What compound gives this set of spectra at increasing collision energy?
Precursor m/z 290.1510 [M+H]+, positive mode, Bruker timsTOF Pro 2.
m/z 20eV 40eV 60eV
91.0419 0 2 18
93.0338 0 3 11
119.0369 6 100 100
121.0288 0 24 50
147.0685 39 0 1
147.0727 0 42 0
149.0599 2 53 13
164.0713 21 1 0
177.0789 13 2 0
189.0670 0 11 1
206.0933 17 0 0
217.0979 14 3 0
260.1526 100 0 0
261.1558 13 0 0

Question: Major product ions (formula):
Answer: 206.0933 C10H12N3O2+; 189.0670 C10H9N2O2+; 93.0338 C6H5O+
Question: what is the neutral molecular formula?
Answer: C15H19N3O3
Question: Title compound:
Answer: N-[4-(4-ethoxyphenyl)-1,2,5-oxadiazol-3-yl]-3-methylbutanamide
Question: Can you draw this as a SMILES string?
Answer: CCOc1ccc(-c2nonc2NC(=O)CC(C)C)cc1
